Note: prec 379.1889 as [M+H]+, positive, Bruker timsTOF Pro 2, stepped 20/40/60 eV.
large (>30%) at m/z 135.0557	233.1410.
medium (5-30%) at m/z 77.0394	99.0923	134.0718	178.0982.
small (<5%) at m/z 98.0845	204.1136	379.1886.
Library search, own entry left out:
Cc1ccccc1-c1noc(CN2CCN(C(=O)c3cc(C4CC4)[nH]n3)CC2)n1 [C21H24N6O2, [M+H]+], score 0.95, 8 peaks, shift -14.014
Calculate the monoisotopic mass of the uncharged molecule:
378.1804
Formula:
C20H22N6O2
Note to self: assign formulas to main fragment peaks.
233.1410 C12H17N4O+; 178.0982 C9H12N3O+; 135.0557 C7H7N2O+; 99.0923 C5H11N2+; 77.0394 C6H5+
Is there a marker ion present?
77.0394 = phenyl
Present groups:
amide; tertiary amine; benzene ring; piperazine; pyrazole
2D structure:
O=C(c1cc(C2CC2)[nH]n1)N1CCN(Cc2nc(-c3ccccc3)no2)CC1
